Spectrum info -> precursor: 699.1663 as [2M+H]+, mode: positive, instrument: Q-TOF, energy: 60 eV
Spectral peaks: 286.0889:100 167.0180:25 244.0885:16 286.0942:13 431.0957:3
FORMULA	C17H19NO3S2
PRECURSOR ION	C34H39N2O6S4+
FRAGMENTS	286.0889 C16H16NO2S+
SMILES	c1ccc(CS(C)=O)c(C)c1NC(=O)c1cc2c(s1)CCOC2
